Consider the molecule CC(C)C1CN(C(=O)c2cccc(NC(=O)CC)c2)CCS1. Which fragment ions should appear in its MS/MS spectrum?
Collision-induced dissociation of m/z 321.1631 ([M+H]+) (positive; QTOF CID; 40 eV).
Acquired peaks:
≤ 5 %: 103.055; 120.045 [C7H6NO+]; 133.053 [C8H7NO+]
5–30 %: 92.050 [C6H6N+]; 120.082 [C8H10N+]
> 30 %: 148.076 [C9H10NO+]; 176.071 [C10H10NO2+]
